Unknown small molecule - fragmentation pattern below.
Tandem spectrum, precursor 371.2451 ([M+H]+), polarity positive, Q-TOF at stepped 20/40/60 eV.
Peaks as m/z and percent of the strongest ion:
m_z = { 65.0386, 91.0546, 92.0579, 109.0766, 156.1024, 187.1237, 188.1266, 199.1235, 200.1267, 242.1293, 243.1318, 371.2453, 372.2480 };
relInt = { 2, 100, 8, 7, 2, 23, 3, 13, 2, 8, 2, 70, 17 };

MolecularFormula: C21H30N4O2. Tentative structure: C(c1ccccc1)n1nc(C)c(CNC(=O)N2CC(C)OC(C)(C)C2)c1C. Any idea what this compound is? N-[(1-benzyl-3,5-dimethyl-1H-pyrazol-4-yl)methyl]-2,2,6-trimethylmorpholine-4-carboxamide.
